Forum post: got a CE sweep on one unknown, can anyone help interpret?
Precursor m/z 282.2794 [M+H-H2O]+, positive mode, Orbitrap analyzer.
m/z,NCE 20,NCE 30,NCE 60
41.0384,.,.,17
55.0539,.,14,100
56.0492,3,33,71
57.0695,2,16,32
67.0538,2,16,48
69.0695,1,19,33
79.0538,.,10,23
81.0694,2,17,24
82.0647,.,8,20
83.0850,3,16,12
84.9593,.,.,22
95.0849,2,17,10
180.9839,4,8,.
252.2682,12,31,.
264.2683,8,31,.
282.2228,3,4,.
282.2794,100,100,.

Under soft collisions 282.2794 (C18H36NO+) leads; under hard collisions 55.0539 (C4H7+) leads.
{"fragments": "264.2683 C18H34N+, 252.2682 C17H34N+, 95.0849 C7H11+, 83.0850 C6H11+, 82.0647 C5H8N+, 81.0694 C6H9+, 79.0538 C6H7+, 69.0695 C5H9+", "formula": "C18H37NO2", "smiles": "CCCCCCCCCCCCCC=CC(O)C(N)CO", "name": "sphingosine"}
